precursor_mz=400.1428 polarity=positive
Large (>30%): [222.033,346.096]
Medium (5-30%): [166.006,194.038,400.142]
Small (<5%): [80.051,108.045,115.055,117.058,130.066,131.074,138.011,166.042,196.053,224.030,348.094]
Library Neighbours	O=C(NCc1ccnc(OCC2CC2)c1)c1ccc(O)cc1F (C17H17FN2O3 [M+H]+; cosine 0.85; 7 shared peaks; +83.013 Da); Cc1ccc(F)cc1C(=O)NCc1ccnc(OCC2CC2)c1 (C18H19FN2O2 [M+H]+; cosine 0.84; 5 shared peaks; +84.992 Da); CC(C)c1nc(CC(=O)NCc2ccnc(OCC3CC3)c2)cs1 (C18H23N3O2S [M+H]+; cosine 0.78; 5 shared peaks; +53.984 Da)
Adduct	[M+H]+
Formula	C21H22ClN3O3
Fragments	346.096 C17H17ClN3O3+, 222.033 C11H9ClNO2+, 194.038 C10H9ClNO+, 166.006 C8H5ClNO+
Groups	amide, lactam, benzene ring, pyridine, aryl chloride
Smiles	O=C(NCc1ccnc(OCC2CC2)c1)c1cc(N2CCCC2=O)ccc1Cl
Instrument	Bruker timsTOF Pro 2
Collision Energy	stepped 20/40/60 eV
Ccs	196.3
